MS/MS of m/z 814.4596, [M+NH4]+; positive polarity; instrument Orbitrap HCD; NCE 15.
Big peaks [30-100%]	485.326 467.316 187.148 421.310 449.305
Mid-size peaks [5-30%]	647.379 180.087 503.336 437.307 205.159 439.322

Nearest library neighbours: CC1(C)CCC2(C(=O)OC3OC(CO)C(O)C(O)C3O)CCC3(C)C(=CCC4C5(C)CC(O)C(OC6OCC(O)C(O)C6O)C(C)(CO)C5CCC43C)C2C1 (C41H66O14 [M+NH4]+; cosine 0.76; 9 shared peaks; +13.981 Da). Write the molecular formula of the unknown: C41H64O15. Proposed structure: O=CC1(C)CCC2(C(=O)OC3OC(CO)C(O)C(O)C3O)CCC3(C)C(=CCC4C5(C)CC(O)C(OC6OCC(O)C(O)C6O)C(C)(CO)C5CCC43C)C2C1.
